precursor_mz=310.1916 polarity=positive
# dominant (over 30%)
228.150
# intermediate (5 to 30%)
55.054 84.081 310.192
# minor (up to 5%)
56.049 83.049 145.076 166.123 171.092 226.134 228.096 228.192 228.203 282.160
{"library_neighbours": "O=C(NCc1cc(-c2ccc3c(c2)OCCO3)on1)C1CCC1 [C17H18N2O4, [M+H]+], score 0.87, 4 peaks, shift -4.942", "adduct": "[M+H]+", "formula": "C19H23N3O", "diagnostic_ions": "84.081 = tetrahydropyridinium (piperidine type)", "smiles": "O=C(C1CCC1)N1CCC(c2cnn(-c3ccccc3)c2)CC1", "name": "1-CYCLOBUTANECARBONYL-4-(1-PHENYL-1H-PYRAZOL-4-YL)PIPERIDINE", "instrument": "Orbitrap ID-X", "collision_energy": "NCE 30"}
